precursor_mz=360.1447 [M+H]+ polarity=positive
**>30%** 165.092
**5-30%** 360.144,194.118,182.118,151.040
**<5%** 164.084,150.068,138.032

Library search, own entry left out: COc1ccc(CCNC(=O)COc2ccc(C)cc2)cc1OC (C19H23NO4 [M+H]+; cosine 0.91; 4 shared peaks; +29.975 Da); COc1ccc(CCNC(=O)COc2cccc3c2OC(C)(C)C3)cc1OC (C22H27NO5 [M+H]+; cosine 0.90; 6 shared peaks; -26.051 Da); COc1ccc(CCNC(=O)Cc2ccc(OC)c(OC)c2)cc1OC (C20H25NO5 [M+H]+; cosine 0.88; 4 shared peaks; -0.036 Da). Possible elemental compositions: C10H23FN5O6P (+1.2 ppm), C19H21NO6 (+1.5 ppm), C17H18FN5O3 (-5.4 ppm), C16H25NO6S (-7.9 ppm), C14H19F2N5O4 (-8.6 ppm); 69 CHNOPSFCl formulas within 10 ppm. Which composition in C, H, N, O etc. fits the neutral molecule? C19H21NO6. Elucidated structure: COc1ccc(CCNC(=O)COc2ccc3c(c2)OCO3)cc1OC. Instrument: Bruker timsTOF Pro 2. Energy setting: 20 eV. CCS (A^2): 188.5.
